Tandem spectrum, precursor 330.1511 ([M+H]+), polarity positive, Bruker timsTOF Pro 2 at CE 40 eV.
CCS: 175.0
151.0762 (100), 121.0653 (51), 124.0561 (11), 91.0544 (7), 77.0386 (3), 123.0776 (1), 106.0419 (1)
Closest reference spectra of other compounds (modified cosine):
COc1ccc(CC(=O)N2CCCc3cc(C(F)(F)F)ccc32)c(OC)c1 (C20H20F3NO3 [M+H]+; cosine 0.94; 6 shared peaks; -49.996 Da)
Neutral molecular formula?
C19H20FNO3
Structure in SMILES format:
COc1ccc(CC(=O)N2CCCc3ccc(F)cc32)c(OC)c1
Molecule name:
2-(2,4-dimethoxyphenyl)-1-(7-fluoro-1,2,3,4-tetrahydroquinolin-1-yl)ethan-1-one
